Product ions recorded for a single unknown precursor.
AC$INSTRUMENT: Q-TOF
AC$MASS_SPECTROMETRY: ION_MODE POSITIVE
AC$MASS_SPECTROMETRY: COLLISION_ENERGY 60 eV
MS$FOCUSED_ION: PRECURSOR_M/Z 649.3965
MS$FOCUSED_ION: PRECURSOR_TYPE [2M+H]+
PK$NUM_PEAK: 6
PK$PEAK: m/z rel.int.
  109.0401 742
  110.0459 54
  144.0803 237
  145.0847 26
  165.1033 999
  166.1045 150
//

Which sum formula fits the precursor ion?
C38H49N8O2+
Major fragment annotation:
165.1033 C9H13N2O+, 144.0803 C10H10N+, 109.0401 C5H5N2O+
Q: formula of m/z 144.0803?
C10H10N+
What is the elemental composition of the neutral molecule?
C19H24N4O
Best-matching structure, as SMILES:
CCC(C)n1ncc(C(=O)NCCc2c[nH]c3ccccc23)c1C
